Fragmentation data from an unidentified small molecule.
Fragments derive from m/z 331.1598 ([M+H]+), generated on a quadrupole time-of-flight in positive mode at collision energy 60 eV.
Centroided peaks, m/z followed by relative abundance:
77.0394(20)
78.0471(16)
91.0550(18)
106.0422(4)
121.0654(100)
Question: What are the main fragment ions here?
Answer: 121.0654 C8H9O+, 91.0550 C7H7+, 78.0471 C6H6+, 77.0394 C6H5+
Question: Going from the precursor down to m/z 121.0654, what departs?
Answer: C9H14N4S
Question: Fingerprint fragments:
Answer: 121.0654 = methoxybenzyl, 91.0550 = benzyl/tropylium, 77.0394 = phenyl
Question: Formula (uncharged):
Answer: C17H22N4OS
Question: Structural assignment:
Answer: COc1ccc(CN2CCN(c3nnc(C4CC4)s3)CC2)cc1
Question: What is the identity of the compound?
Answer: 1-(5-cyclopropyl-1,3,4-thiadiazol-2-yl)-4-[(4-methoxyphenyl)methyl]piperazine
